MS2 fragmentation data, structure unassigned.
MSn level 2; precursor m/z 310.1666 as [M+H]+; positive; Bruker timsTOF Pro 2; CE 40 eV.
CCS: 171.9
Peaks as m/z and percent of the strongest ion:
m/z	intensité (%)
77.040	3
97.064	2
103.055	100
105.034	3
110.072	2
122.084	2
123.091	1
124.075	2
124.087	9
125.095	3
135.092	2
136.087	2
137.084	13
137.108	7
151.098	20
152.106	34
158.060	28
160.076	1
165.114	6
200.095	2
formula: C17H19N5O
groups: tertiary amine, benzene ring
smiles: CCc1nnc2n1CCN(Cc1ncc(-c3ccccc3)o1)C2
